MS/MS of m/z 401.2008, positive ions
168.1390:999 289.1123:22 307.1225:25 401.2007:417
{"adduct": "[M+H]+", "formula": "C21H28N4O2S", "smiles": "Cc1ccc(CNC(=O)c2nnc(CN3CCOC4(CCCCC4)C3)s2)cc1", "instrument": "Bruker timsTOF Pro 2", "collision_energy": "20 eV", "ccs": "211.0"}
